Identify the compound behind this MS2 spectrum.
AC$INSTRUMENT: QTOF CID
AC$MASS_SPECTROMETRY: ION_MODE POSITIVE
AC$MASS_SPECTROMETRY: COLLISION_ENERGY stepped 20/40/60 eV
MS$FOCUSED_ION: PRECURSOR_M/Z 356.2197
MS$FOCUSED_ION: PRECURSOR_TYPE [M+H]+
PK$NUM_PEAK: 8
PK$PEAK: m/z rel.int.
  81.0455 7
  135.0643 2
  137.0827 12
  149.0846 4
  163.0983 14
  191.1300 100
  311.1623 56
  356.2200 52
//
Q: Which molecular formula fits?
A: C18H25N7O
Q: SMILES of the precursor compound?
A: CNc1cc(N2CCCC2CNc2ccc(C(=O)N(C)C)cn2)ncn1
Q: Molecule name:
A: N,N-dimethyl-6-[({1-[6-(methylamino)pyrimidin-4-yl]pyrrolidin-2-yl}methyl)amino]pyridine-3-carboxamide
